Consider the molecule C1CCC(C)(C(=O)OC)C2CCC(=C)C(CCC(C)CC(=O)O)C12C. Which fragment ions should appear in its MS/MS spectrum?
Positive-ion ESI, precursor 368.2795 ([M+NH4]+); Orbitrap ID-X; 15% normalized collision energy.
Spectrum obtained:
INTENSE (above 30% of base peak): [273.2215 [C19H29O+] / 291.2321 [C19H31O2+] / 301.2164 [C20H29O2+] / 351.2534 [C21H35O4+]]
MODERATE (5-30%): [319.2273 [C20H31O3+] / 333.2427 [C21H33O3+] / 368.2776]
FAINT (below 5%): [315.1953 / 315.2320 [C21H31O2+]]
